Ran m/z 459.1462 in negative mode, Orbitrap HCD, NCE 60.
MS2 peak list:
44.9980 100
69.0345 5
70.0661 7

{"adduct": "[M+HCOO]-", "neutral_mass": "414.1477", "precursor_ion": "C21H29Cl2N2O5-", "fragments": "70.0661 C4H8N-; 69.0345 C4H5O-", "formula": "C20H28Cl2N2O3", "rdbe": "7", "groups": "urea, benzene ring, aryl chloride", "smiles": "CC(C)(CNC(=O)N1CCOC2(CCOCC2)CC1)c1ccc(Cl)c(Cl)c1"}
